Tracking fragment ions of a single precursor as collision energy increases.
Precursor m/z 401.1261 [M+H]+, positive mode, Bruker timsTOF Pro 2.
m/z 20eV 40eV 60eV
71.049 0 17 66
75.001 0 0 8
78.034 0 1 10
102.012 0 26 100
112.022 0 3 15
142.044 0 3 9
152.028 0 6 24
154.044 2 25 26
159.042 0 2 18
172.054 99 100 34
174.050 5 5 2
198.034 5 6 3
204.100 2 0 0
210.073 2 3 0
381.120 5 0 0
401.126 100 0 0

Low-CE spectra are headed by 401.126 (C17H20F3N4O2S+); high-CE spectra are headed by 102.012 (C2H4N3S+).
{"formula": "C17H19F3N4O2S", "smiles": "CC(CNC(=O)Nc1nnc(C2CCCO2)s1)c1ccc(C(F)(F)F)cc1"}
